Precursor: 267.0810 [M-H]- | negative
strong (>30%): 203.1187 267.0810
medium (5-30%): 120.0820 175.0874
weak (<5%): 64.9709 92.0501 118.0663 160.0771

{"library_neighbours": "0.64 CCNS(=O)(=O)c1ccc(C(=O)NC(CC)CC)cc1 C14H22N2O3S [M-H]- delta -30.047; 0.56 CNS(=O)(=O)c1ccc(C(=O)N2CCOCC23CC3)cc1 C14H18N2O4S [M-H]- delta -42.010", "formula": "C12H16N2O3S", "smiles": "CCNS(=O)(=O)c1ccc(C(=O)NC2CC2)cc1", "instrument": "Bruker timsTOF Pro 2", "collision_energy": "20 eV", "ccs": "168.1"}
